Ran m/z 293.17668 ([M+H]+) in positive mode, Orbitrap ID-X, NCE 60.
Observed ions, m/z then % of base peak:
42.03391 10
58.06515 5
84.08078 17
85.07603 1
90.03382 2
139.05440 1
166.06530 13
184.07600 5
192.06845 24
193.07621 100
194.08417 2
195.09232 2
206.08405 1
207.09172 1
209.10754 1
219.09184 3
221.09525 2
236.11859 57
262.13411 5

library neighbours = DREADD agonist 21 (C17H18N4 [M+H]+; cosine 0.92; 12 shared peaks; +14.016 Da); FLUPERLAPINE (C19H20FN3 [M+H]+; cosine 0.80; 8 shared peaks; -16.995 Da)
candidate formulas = C15H29FS2 (-0.2 ppm), C15H21FN4O (-1.8 ppm), C18H20N4 (+2.1 ppm), C10H21F5N4 (+2.6 ppm), C14H28O4S (-4.9 ppm); 9 CHNOPSFCl formulas within 5 ppm
formula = C18H20N4
class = Organoheterocyclic compounds > Benzodiazepines > Dibenzodiazepines
smiles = CN1CCN(C2=Nc3ccccc3Nc3ccccc32)CC1
name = Deschloroclozapine
